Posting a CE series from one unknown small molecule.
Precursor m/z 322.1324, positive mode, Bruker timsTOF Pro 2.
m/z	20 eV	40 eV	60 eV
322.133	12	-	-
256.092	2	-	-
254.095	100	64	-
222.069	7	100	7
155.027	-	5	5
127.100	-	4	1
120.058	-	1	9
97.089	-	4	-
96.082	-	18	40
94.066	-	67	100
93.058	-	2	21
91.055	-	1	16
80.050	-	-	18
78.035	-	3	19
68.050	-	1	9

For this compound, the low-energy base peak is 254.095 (C13H17ClNO2+) and the high-energy base peak is 94.066 (C6H8N+).
Q: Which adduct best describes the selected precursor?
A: [M+H]+
Q: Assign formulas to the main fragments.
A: 254.095 C13H17ClNO2+; 222.069 C12H13ClNO+; 96.082 C6H10N+; 94.066 C6H8N+; 93.058 C6H7N+; 91.055 C7H7+; 80.050 C5H6N+; 78.035 C5H4N+
Q: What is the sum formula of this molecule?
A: C16H20ClN3O2
Q: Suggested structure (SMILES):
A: COC1CC(c2ncc[nH]2)N(CCOc2ccccc2Cl)C1
